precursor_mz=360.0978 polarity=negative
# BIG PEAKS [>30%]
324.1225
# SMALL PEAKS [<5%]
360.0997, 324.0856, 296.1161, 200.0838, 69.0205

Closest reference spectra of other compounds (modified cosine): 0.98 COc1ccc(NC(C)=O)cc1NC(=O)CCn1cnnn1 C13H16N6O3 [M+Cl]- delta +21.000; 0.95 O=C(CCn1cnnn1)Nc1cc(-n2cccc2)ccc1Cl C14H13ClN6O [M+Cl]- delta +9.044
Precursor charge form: [M+Cl]-
MONOISOTOPIC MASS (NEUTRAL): 325.1287
Possible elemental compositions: C15H15N7O2 (-1.0 ppm), C20H17F2NO (+1.8 ppm), C10H18F3N7S (-3.8 ppm), C9H21Cl2N9 (-4.0 ppm); 22 CHNOPSFCl formulas within 5 ppm
From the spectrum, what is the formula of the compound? C15H15N7O2
Which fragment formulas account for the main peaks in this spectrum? 324.1225 C15H14N7O2-; 69.0205 CHN4-
Assigned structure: Cn1ccnc1C(=O)c1ccc(NC(=O)CCn2cnnn2)cc1
Which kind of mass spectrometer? Orbitrap ID-X
CE: NCE 15%
